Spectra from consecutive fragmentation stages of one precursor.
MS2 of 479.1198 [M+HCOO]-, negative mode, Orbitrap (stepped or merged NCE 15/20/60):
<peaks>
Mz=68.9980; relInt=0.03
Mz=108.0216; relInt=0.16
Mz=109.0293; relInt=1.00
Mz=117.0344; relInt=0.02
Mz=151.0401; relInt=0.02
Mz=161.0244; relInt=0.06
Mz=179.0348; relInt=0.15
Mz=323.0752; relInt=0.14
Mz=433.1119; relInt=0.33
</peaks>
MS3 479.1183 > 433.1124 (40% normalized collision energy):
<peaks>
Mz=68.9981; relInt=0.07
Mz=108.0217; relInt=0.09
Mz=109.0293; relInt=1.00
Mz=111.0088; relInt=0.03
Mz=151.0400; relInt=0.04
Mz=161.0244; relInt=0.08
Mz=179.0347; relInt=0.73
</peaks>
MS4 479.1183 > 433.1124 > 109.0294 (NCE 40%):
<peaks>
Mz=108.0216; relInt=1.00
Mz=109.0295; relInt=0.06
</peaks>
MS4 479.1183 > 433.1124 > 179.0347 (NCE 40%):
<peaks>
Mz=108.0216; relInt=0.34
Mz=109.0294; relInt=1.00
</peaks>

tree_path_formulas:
C22H23O12- -(CH2O2)-> C21H21O10- -(C15H16O8)-> C6H5O2-
C22H23O12- -(CH2O2)-> C21H21O10- -(C12H14O6)-> C9H7O4-
MolecularFormula:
C21H22O10
So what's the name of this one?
Robustaside D
Enter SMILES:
O=C1C=CC(O)(C=CC(=O)OCC2OC(Oc3ccc(O)cc3)C(O)C(O)C2O)C=C1
Occurs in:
Grevillea robusta
